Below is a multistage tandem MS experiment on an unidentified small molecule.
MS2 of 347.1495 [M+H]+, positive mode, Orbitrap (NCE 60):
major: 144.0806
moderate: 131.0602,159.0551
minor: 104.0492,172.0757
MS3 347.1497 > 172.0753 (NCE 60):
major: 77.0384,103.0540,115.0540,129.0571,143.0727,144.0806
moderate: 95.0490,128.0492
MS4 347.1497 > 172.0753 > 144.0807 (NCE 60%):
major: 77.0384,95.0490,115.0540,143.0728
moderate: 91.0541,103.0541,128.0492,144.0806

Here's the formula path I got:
C20H19N4O2+ -(C9H9N3O)-> C11H10NO+ -(CO)-> C10H10N+
{"formula": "C20H18N4O2", "smiles": "Cn1cc(CC(=O)NCc2nccnc2-c2ccco2)c2ccccc21"}
